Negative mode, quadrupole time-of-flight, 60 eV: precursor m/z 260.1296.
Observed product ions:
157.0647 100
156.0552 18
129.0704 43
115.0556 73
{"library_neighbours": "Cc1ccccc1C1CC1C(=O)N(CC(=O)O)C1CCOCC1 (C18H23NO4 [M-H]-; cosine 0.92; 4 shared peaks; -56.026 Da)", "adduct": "[M-H]-", "formula": "C15H19NO3", "fragments": "157.0647 C11H9O-, 129.0704 C10H9-, 115.0556 C9H7-", "rdbe": "7", "groups": "carboxylic acid; amide; benzene ring", "smiles": "CCN(CC(=O)O)C(=O)C1CC1c1ccccc1C"}
